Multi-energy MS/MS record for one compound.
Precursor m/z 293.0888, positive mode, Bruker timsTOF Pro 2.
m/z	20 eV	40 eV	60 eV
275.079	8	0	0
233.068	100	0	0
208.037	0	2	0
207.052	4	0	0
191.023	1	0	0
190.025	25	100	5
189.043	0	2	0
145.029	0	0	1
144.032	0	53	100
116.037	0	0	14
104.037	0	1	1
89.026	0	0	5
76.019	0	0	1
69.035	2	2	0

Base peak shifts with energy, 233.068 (C10H9N4O3+) first, then 144.032 (C8H4N2O+) at the top of the ramp.
What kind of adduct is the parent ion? [M+H]+. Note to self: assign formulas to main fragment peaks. 233.068 C10H9N4O3+, 190.025 C8H4N3O3+, 144.032 C8H4N2O+, 116.037 C7H4N2+. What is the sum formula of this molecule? C12H12N4O5. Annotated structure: [O-][N+](=O)c1ccc2[nH]nc(C(=O)NC(C)CC(=O)O)c2c1.
